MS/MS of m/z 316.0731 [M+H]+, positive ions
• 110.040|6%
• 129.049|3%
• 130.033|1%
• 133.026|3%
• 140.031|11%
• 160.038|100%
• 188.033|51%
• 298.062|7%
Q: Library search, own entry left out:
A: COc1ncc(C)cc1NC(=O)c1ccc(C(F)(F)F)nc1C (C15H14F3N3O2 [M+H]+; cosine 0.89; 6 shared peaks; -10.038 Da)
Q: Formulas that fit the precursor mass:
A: C9H18ClN3O5S (+0.8 ppm), C13H12F3N3OS (+1.6 ppm), C12H23Cl2NS2 (+2.9 ppm), C10H16F2NO6P (-8.0 ppm); 64 CHNOPSFCl formulas within 10 ppm
Q: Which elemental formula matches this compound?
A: C13H12F3N3OS
Q: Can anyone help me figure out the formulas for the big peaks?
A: 188.033 C8H5F3NO+; 160.038 C7H5F3N+; 140.031 C7H4F2N+
Q: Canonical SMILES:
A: s1c(NC(=O)c2ccc(C(F)(F)F)nc2C)nc(C)c1C
Q: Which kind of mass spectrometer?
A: Bruker timsTOF Pro 2
Q: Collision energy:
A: 40 eV
Q: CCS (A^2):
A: 172.7
